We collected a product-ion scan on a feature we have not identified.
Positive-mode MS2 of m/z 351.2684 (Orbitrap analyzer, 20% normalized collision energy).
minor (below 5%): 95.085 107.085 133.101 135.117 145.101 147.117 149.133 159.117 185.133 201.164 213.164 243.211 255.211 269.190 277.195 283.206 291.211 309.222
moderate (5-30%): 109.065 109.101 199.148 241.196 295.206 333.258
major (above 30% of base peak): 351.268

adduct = [M+H-H2O]+
precursor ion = C25H35O+
neutral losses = H2O (water) to 333.258
formula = C25H36O2
smiles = C1CC2(C)CC3C(C)=CC(=O)C3C(CO)=CCC2C1C(C)C=CC=C(C)C
name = (6a)-21,21-O-dihydroophiobolin G
